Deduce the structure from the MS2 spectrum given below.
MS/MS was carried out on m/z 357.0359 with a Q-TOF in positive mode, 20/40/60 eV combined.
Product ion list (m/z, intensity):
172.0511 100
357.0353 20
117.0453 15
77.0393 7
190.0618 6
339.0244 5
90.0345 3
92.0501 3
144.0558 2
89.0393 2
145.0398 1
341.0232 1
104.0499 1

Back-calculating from [M+H]+, 357.0359 - 1.0073 yields a neutral mass of 356.0286 Da.
Allowing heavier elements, C16H13BrN4O fits at +3.8 ppm (RDBE 12).
Breaking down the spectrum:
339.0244 C16H12BrN4+, loss of water (H2O)
172.0511 C9H6N3O+, loss of C7H8BrN
77.0393 C6H5+, loss of C10H9BrN4O; phenyl
Matched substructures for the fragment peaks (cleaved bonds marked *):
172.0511 *C(=O)c1ncn(-c2ccccc2)n1
77.0393 *c1ccccc1
With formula C16H13BrN4O, the structure that explains the spectrum is c1c(C)ccc(NC(=O)c2ncn(-c3ccccc3)n2)c1Br.
